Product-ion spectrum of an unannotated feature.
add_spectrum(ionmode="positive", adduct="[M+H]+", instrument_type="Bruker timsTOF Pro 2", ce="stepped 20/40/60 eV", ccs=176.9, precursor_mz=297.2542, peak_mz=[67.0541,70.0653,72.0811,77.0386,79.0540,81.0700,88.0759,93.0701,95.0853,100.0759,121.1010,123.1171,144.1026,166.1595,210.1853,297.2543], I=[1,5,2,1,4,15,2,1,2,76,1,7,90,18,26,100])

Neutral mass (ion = [M+H]+): 297.2542 - 1.0073 = 296.2469 Da.
Accurate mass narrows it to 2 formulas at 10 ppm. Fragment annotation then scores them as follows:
C17H32N2O2 +1.8 ppm, 100%
C10H29FN8O +7.0 ppm, 2%
The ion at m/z 144.1026 discriminates the candidates: C17H32N2O2 gives C7H14NO2+, while C10H29FN8O offers no subformula.
C17H32N2O2 explains the most fragment signal, so it is taken as the formula (+1.8 ppm, 3 rings plus double bonds).
Breaking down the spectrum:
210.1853 C13H24NO+, loss of morpholine (C4H9NO)
166.1595 C11H20N+, loss of C6H13NO2
144.1026 C7H14NO2+, loss of C10H19N
123.1171 C9H15+, loss of C8H18N2O2
100.0759 C5H10NO+, loss of C12H23NO; methylene-morpholinium
81.0700 C6H9+, loss of C11H24N2O2
70.0653 C4H8N+, loss of C13H25NO2
Cleaved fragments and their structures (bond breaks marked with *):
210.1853 *CC(O)CN(C)CC1C(C)=CCCC1C
166.1595 *CN(C)CC1C(C)=CCCC1C
144.1026 *CC(O)CN1CCOCC1
123.1171 *CC1C(C)=CCCC1C
The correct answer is 1-{[(2,6-dimethylcyclohex-2-en-1-yl)methyl](methyl)amino}-3-(morpholin-4-yl)propan-2-ol, C17H32N2O2, SMILES CC1=CCCC(C)C1CN(C)CC(O)CN1CCOCC1.
